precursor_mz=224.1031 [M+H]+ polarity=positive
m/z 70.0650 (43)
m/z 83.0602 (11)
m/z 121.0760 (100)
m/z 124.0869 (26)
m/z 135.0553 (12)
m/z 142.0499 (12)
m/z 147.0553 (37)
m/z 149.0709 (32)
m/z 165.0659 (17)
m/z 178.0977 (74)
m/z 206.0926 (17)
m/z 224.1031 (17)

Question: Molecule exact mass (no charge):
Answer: 223.0957
Question: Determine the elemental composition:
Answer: C10H13N3O3
Question: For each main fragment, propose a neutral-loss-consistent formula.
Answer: 206.0926 C10H12N3O2+; 178.0977 C9H12N3O+; 165.0659 C8H9N2O2+; 149.0709 C8H9N2O+; 147.0553 C8H7N2O+; 124.0869 C6H10N3+; 121.0760 C7H9N2+; 70.0650 C4H8N+
Question: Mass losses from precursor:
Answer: H2O (water) to 206.0926; CH2O2 (formic acid (or H2O + CO)) to 178.0977
Question: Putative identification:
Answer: 1-methyl-2-(1-methyl-1H-pyrazol-4-yl)-5-oxopyrrolidine-3-carboxylic acid
Question: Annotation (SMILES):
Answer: CN1C(=O)CC(C(=O)O)C1c1cnn(C)c1
Question: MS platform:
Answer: Orbitrap ID-X
Question: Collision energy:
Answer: 30% (normalized)
